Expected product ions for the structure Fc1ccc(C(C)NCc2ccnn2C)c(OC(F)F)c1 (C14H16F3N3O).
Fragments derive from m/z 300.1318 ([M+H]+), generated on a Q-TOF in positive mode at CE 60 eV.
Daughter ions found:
149.040:0.40 (C9H6FO+),139.056:0.16 (C8H8FO+),129.045:0.09,121.045:0.20 (C8H6F+),119.050:0.04 (C8H7O+),115.036:0.02 (C6H5F2+),111.061:0.06,109.045:0.16 (C7H6F+),103.055:0.02 (C8H7+),101.039:1.00,95.061:0.42,95.030:0.12,91.055:0.10,83.061:0.10 (C4H7N2+),77.039:0.04,75.024:0.28,74.016:0.05
